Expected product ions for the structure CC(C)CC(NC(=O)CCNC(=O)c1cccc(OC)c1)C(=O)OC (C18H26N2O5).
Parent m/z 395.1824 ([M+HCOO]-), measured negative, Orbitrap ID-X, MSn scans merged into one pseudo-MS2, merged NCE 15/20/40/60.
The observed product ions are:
strong (>30%): 41.998 44.998 150.055 317.148
medium (5-30%): 52.019 81.022 110.097 137.108 138.092 154.086 166.086 349.175
